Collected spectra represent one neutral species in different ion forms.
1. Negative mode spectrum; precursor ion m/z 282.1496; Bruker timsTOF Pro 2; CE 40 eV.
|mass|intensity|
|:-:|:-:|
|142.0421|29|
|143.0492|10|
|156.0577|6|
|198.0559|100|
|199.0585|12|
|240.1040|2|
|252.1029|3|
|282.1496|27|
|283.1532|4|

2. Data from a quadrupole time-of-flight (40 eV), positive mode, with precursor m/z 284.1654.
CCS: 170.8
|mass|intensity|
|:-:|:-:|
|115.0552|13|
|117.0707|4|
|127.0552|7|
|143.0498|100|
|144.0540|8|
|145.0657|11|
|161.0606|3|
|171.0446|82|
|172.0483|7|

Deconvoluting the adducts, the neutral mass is 283.1569 from 282.1496 as [M-H]-; 283.1581 from 284.1654 as [M+H]+.
Which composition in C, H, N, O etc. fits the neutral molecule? C18H21NO2
Label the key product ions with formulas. from the [M+H]+ precursor, 171.0446 C11H7O2+; 145.0657 C10H9O+; 143.0498 C10H7O+; 127.0552 C10H7+; 115.0552 C9H7+
Annotated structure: CC(C)(CNC(=O)c1cccc2cc(O)ccc12)C1CC1
Record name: N-(2-cyclopropyl-2-methylpropyl)-6-hydroxynaphthalene-1-carboxamide
